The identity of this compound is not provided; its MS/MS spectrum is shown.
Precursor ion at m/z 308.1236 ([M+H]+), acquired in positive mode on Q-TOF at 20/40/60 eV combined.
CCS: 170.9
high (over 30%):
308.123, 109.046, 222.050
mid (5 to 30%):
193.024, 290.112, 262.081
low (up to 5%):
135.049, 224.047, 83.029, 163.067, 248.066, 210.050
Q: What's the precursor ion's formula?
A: C15H19FN3OS+
Q: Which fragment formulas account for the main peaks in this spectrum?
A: 290.112 C15H17FN3S+, 262.081 C13H13FN3S+, 222.050 C10H9FN3S+, 193.024 C9H6FN2S+, 109.046 C7H6F+
Q: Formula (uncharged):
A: C15H18FN3OS
Q: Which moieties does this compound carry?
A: alcohol, aniline nitrogen, benzene ring, piperidine, aryl fluoride
Q: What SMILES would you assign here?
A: CC1CCN(c2nnc(Cc3ccc(F)cc3)s2)CC1O
